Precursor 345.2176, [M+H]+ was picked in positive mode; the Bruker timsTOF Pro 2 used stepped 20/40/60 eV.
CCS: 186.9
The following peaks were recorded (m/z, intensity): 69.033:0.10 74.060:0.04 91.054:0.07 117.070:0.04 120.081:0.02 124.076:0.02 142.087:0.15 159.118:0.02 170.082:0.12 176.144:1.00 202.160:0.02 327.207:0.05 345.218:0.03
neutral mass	344.2100
precursor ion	C20H29N2O3+
fragments	176.144 C12H18N+; 170.082 C8H12NO3+; 142.087 C7H12NO2+
diagnostic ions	91.054 = benzyl/tropylium
formula	C20H28N2O3
rdbe	8
groups	amide, alcohol, benzene ring, pyrrolidine
smiles	CC(O)C(NC(=O)C1CC1)C(=O)N1CC(c2ccccc2)C(C)(C)C1
